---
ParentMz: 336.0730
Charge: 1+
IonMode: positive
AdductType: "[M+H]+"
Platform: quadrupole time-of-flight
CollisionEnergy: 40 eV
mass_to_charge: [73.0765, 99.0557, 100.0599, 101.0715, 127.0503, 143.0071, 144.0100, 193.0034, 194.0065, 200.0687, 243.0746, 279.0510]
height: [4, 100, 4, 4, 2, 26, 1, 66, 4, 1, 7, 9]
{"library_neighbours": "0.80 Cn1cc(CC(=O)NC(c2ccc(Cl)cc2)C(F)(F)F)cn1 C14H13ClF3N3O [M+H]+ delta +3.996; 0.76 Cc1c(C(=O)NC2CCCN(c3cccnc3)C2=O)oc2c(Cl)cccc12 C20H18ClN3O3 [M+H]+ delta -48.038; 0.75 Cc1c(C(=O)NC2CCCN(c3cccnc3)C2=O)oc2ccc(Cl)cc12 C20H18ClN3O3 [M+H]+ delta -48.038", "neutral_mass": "335.0648", "formula": "C13H13ClF3N3O2", "smiles": "O=C1CN(C(=O)NC(c2ccc(Cl)cc2)C(F)(F)F)CCN1"}
